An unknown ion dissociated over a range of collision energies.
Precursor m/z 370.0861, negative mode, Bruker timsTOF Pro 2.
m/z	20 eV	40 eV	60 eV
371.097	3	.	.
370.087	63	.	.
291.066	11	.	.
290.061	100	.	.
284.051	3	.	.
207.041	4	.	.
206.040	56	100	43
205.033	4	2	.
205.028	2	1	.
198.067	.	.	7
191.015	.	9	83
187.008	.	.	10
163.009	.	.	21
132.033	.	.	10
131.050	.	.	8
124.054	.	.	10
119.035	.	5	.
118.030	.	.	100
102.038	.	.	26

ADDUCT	[M-H]-
FRAGMENTS	290.061 C13H12N3O3S-, 206.040 C9H8N3OS-
FORMULA	C18H17N3O4S
SMILES	COc1cccc(-c2nnc(SC3CCOC3=O)n2Cc2ccco2)c1
